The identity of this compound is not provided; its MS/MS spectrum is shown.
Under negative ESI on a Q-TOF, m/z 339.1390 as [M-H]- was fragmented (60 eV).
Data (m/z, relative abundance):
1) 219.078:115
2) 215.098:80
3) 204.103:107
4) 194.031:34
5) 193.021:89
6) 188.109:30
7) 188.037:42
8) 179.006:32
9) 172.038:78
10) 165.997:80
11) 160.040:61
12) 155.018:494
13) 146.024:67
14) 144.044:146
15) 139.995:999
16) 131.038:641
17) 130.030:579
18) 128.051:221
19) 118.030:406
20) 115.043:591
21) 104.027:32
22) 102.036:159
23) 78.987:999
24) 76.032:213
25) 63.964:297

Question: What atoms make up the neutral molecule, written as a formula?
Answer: C16H24N2O4S
Question: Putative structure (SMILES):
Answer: CC(C)CC(NC(=O)c1ccc(S(C)(=O)=O)cc1)C(=O)N(C)C
